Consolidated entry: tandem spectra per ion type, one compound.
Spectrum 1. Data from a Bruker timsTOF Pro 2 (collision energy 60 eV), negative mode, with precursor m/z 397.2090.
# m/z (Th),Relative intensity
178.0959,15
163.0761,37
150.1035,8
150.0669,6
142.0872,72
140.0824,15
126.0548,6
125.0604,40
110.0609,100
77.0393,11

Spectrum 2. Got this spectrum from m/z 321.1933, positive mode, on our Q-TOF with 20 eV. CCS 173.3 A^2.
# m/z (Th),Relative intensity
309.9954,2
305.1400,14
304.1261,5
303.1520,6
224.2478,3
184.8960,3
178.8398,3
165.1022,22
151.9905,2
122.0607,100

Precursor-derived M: 352.2108 from 397.2090 as [M+HCOO]-; 352.2122 from 321.1933 as [M+H-CH3OH]+.
Which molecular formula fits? C17H28N4O4. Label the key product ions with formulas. from the [M+HCOO]- precursor, 163.0761 C10H11O2-, 142.0872 C7H12NO2-, 140.0824 C6H10N3O-, 125.0604 C7H9O2-, 110.0609 C6H8NO-. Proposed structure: COCC1(CC(=O)NCC2CC(c3nn(C)c(=O)n3C)CC2O)CC1.
